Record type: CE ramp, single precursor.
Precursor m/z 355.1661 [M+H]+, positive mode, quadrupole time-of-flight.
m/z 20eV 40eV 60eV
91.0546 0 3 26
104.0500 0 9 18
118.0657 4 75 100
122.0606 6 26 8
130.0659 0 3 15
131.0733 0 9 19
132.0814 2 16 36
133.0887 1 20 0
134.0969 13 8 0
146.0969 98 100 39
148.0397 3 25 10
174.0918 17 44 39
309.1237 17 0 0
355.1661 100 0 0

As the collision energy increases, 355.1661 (C20H23N2O4+) gives way to 118.0657 (C8H8N+) as the dominant ion.
1. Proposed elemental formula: C20H22N2O4
2. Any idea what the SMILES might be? CCOC(=O)Nc1cccc(OCC(=O)N2CCCc3ccccc32)c1
